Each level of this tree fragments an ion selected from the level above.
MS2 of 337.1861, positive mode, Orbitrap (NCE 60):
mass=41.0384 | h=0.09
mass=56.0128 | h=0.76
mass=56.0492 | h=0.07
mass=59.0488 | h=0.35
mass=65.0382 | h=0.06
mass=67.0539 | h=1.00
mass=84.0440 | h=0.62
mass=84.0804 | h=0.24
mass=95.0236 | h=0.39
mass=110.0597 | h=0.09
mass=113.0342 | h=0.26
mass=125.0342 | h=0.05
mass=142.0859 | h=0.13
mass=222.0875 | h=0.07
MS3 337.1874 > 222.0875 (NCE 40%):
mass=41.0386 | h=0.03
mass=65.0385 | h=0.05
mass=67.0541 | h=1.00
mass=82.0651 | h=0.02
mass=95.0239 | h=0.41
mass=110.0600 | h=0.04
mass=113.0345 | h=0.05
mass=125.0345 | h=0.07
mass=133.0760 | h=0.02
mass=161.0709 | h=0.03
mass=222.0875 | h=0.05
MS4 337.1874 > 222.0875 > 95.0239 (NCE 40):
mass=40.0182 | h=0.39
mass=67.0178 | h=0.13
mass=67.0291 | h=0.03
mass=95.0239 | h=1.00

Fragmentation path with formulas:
C16H25N4O4+ -(C6H13NO)-> C10H12N3O3+ -(C6H9NO2)-> C4H3N2O+
Q: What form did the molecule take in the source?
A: [M+H]+
Q: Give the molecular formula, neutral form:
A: C16H24N4O4
Q: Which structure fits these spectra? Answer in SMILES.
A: OC(=O)c1ccn(C2CCN(C(=O)N3CC(C)OC(C)C3)CC2)n1
Q: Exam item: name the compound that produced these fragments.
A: 1-{1-[(2R,6S)-2,6-dimethylmorpholine-4-carbonyl]piperidin-4-yl}-1H-pyrazole-3-carboxylic acid
